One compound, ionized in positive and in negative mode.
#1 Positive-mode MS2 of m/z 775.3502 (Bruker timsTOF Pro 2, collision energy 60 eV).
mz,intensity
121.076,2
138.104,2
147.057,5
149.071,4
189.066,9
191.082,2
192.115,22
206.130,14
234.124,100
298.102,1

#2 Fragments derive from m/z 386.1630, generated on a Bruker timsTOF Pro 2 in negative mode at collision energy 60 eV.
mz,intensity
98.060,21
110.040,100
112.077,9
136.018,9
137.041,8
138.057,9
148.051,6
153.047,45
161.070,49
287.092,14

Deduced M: 387.1715 from 775.3502 as [2M+H]+; 387.1703 from 386.1630 as [M-H]-.
Molecular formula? C19H22FN5O3. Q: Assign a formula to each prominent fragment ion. from the [2M+H]+ precursor, 189.066 C10H9N2O2+, 149.071 C8H9N2O+. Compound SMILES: CCN1C(=O)CCC(C(=O)Nc2ccc(F)c(C(N)=O)c2)C1c1cnn(C)c1.
